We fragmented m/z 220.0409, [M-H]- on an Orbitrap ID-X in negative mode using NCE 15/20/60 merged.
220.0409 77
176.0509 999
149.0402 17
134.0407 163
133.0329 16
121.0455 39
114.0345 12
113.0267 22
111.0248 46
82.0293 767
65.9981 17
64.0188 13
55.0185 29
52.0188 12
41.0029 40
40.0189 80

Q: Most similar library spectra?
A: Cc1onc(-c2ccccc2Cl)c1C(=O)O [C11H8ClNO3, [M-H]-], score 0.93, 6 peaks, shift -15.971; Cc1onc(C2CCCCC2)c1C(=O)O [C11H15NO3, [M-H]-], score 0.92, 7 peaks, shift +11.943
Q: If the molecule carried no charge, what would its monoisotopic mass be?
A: 221.0488
Q: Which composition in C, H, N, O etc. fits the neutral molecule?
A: C11H8FNO3
Q: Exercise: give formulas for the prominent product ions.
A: 176.0509 C10H7FNO-, 134.0407 C8H5FN-, 82.0293 C4H4NO-
Q: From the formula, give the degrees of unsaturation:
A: 8
Q: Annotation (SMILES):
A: Cc1onc(-c2ccc(F)cc2)c1C(=O)O
